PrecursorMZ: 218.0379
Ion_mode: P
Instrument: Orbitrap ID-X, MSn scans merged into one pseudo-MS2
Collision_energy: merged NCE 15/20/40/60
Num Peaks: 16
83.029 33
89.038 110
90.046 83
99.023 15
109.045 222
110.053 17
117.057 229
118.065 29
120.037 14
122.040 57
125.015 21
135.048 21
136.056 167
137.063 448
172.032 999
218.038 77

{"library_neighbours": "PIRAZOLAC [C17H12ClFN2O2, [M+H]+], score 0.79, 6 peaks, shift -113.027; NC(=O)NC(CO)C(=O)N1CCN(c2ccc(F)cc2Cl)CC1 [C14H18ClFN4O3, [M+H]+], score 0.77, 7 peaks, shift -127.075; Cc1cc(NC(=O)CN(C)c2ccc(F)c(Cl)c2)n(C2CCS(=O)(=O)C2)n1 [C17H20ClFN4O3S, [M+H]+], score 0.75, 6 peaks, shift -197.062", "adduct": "[M+H]+", "neutral_mass": "217.0306", "candidate_formulas": "C9H9ClFNO2 (+0.2 ppm), C5H10F2NO4P (-4.3 ppm), C5H7F4N3S (+4.3 ppm); 7 CHNOPSFCl formulas within 5 ppm", "formula": "C9H9ClFNO2", "neutral_losses": "CH2O2 (formic acid (or H2O + CO)) to 172.032", "rdbe": "5", "smiles": "NC(Cc1c(F)cccc1Cl)C(=O)O", "name": "2-CHLORO-6-FLUORO-DL-PHENYLALANINE"}
